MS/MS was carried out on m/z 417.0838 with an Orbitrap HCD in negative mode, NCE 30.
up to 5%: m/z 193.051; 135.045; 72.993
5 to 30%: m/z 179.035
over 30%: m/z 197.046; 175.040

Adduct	[M-H]-
Formula	C20H18O10
Smiles	O=C(O)Cc1c(C=CC(=O)OC(Cc2ccc(O)c(O)c2)C(=O)O)ccc(O)c1O
Name	Salvianolic acid D
Main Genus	Salvia
